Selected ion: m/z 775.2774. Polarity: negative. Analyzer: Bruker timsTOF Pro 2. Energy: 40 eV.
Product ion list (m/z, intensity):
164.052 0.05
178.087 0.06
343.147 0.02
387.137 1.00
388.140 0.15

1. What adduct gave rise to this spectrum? [2M-H]-
2. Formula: C20H21FN2O5
3. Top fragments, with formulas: 387.137 C20H20FN2O5-; 178.087 C10H12NO2-; 164.052 C9H7FNO-
4. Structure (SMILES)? Cc1oc(CN(C)C(=O)CCN2C(=O)CCc3cc(F)ccc32)cc1C(=O)O
